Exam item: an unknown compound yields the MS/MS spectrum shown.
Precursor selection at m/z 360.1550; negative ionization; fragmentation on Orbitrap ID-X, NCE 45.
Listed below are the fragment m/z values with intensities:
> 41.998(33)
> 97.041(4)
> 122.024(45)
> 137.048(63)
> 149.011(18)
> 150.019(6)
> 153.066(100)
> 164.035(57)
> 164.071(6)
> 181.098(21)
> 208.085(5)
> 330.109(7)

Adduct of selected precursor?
[M-H]-
Molecular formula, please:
C18H23N3O5
Proposed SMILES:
COc1ccc(NC(=O)C(C)N2C(=O)NC3(CCCC3)C2=O)cc1OC
